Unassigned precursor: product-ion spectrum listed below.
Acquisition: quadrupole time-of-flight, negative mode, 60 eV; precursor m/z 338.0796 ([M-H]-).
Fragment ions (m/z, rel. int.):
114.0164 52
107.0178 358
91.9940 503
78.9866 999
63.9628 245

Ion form [M-H]-; neutral M computed as 338.0796 + 1.0073 = 339.0869.
Entry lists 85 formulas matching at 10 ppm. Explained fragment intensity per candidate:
C13H20F2NO3PS -0.2 ppm, 100%
C14H20ClF2NO2S -0.8 ppm, 100%
C12H16F3N3O3S +1.3 ppm, 100%
C10H13N9O3S +2.0 ppm, 100%
C9H18ClN7O3S -3.4 ppm, 100%
Coverage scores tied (C12H16F3N3O3S, C10H13N9O3S); formula set to C12H16F3N3O3S (+1.3 ppm, RDBE 5).
Reading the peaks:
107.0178 C3H7O2S-, loss of C9H8F3N3O
78.9866 CH3O2S-, loss of C11H12F3N3O
63.9628 O2S-, loss of C12H15F3N3O
Assign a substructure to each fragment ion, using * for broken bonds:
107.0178 *C(C)S(C)(=O)=O
78.9866 *S(C)(=O)=O
The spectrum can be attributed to 2-methanesulfonyl-N-(2-{[5-(trifluoromethyl)pyridin-2-yl]amino}ethyl)propanamide, C12H16F3N3O3S, CC(C(=O)NCCNc1ccc(C(F)(F)F)cn1)S(C)(=O)=O.
Heads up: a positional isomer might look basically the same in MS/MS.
